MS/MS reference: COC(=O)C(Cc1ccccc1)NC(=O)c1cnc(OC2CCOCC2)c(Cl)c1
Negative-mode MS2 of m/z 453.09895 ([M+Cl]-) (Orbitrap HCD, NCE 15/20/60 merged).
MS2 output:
dominant [over 30%] at m/z 61.98779	154.97711	417.12136.
